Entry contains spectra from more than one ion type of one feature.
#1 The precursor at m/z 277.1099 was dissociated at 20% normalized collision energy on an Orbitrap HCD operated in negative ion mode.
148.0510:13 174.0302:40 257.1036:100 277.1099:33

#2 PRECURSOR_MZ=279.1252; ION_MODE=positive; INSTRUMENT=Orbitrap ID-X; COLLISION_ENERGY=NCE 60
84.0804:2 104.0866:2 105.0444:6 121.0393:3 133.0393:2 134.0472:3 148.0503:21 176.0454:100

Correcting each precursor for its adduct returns 278.1172 from 277.1099 as [M-H]-, 278.1179 from 279.1252 as [M+H]+.
- Formula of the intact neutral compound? C13H15FN4O2
- Give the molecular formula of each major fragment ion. from the [M+H]+ precursor, 176.0454 C8H6N3O2+, 148.0503 C7H6N3O+, 134.0472 C7H6N2O+, 121.0393 C6H5N2O+, 105.0444 C6H5N2+
- Translate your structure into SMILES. O=C1NCc2cc(NC(=O)N3CCCC(F)C3)cnc21
